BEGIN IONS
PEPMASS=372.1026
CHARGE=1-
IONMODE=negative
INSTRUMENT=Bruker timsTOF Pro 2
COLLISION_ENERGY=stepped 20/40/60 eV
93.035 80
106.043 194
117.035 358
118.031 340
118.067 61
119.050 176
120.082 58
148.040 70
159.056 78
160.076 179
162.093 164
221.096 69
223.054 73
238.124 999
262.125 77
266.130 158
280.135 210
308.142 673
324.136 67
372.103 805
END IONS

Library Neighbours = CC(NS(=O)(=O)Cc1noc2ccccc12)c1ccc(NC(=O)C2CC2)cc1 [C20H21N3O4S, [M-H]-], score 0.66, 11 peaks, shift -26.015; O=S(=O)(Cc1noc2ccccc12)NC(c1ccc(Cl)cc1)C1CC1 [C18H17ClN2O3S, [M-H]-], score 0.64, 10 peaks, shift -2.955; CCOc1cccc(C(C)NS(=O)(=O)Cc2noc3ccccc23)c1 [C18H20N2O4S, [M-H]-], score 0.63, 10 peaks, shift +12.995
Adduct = [M-H]-
Neutral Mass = 373.1096
Candidate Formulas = C18H19N3O4S (+0.7 ppm), C12H22Cl2F5N3 (-3.3 ppm), C19H20FN3S2 (+4.3 ppm), C14H19N3O9 (-6.0 ppm); 110 CHNOPSFCl formulas within 10 ppm
Formula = C18H19N3O4S
Groups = amide, sulfonamide, benzene ring
Smiles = CC(=O)Nc1cccc(C(C)NS(=O)(=O)Cc2noc3ccccc23)c1
